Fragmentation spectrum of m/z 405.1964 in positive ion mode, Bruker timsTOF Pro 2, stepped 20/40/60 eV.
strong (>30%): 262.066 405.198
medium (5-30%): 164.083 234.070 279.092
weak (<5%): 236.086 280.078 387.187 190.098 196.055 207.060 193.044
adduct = [M+H]+
formula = C20H28N4O3S
precursor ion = C20H29N4O3S+
fragments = 387.187 C20H27N4O2S+, 236.086 C11H14N3OS+, 234.070 C11H12N3OS+
neutral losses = H2O (water) to 387.187
rdbe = 9
smiles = Cc1nc(-c2c(C)c(C)nn(C)c2=O)sc1C(=O)NCC(O)C1CCCCC1
